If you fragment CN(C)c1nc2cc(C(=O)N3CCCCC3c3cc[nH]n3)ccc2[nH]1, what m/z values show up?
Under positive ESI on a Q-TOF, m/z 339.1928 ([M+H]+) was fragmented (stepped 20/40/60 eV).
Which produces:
m/z       相対強度      帰属
-----------------------------
131.061   16        C8H7N2+
133.076   3         C8H9N2+
145.064   10
160.088   31        C9H10N3+
188.083   100       C10H10N3O+
339.193   5         C18H23N6O+
CCS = 191.1
